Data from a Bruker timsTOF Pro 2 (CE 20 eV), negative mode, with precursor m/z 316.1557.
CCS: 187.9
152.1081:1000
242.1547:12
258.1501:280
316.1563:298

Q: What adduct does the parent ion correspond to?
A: [M-H]-
Q: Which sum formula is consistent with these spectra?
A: C18H23NO4
Q: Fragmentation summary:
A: 258.1501 C16H20NO2-, 152.1081 C9H14NO-
Q: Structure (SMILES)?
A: CN(Cc1ccc(OCC(=O)O)cc1)C(=O)C1CCC=CCC1
Q: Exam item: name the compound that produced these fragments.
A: 2-(4-{[1-(cyclohept-4-en-1-yl)-N-methylformamido]methyl}phenoxy)acetic acid
